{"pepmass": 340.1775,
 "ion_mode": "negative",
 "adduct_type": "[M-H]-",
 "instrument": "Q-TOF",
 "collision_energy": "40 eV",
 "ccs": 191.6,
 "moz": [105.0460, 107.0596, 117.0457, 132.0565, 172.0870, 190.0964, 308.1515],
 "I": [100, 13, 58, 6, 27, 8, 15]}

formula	C18H23N5O2
fragments	172.0870 C10H10N3-, 117.0457 C7H5N2-, 105.0460 C6H5N2-
smiles	C(=O)(c1ccc(NCC2CC2)nc1)N1CC(OC)CC1c1ncc[nH]1
